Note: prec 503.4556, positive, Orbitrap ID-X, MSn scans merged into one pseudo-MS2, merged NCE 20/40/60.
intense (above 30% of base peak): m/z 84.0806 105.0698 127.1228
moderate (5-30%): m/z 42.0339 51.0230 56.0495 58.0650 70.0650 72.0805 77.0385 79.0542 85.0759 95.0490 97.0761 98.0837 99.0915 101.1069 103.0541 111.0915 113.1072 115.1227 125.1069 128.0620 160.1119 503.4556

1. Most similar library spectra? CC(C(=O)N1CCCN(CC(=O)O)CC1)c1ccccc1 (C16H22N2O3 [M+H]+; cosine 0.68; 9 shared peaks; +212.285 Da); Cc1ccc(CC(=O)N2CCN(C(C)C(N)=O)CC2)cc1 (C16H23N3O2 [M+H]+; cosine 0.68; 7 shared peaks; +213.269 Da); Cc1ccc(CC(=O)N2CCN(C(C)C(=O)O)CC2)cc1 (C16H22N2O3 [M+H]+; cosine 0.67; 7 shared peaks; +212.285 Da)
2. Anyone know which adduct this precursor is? [M+H]+
3. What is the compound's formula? C28H54N8
4. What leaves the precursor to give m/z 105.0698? C20H46N8
5. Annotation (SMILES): c1cc(CN2CCCNCCNCCCNCC2)ccc1CN1CCCNCCNCCCNCC1
6. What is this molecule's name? Plerixafor
